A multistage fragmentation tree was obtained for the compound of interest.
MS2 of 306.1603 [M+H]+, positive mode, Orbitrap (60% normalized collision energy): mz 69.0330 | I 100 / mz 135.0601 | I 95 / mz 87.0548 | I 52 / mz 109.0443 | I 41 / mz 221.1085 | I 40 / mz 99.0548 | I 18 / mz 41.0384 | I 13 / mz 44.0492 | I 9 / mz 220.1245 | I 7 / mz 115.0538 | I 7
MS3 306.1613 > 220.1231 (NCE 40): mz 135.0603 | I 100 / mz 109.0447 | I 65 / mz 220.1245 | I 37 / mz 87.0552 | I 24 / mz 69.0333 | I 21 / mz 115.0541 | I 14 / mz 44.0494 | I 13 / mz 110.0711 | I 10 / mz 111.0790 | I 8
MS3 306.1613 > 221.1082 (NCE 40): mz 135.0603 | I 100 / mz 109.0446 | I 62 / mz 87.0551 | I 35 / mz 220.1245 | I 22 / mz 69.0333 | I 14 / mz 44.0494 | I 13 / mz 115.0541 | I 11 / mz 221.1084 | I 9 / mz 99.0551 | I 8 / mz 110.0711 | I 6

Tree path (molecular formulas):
C16H21FN3O2+ -(C4H6O2)-> C12H15FN3+
C16H21FN3O2+ -(C4H7NO)-> C12H14FN2O+
Q: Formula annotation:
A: C16H20FN3O2
Q: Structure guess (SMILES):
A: C(NC(=O)C1CC1)C(Cc1cccc(F)c1)N1CCNC1=O
